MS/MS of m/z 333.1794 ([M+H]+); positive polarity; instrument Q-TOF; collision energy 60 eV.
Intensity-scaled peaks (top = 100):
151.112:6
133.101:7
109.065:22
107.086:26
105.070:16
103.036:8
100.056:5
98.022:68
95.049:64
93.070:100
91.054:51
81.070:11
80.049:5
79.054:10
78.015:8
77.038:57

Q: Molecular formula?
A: C16H23F3N2O2
Q: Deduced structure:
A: C1C2(O)CC3CC(C2)CC1(NC(=O)NC(C1CC1)C(F)(F)F)C3
Q: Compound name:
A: 3-(1-cyclopropyl-2,2,2-trifluoroethyl)-1-(3-hydroxyadamantan-1-yl)urea
